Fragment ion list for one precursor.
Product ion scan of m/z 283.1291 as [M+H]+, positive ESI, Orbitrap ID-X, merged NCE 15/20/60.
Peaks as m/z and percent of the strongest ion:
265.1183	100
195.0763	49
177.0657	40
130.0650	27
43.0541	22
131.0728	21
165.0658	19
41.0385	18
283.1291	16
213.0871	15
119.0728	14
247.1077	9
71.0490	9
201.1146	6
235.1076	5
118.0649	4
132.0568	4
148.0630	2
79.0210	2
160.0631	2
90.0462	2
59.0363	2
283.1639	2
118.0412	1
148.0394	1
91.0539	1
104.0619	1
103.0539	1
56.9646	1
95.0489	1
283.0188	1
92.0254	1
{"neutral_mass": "282.1216", "precursor_ion": "C13H19N2O5+", "formula": "C13H18N2O5", "rdbe": "6", "class": "Benzenoids > Benzene and substituted derivatives", "groups": "amide, alcohol, nitro, benzene ring", "smiles": "CC(C)C(=O)NC(CO)C(O)c1ccc([N+](=O)[O-])cc1", "name": "Corynecin III"}
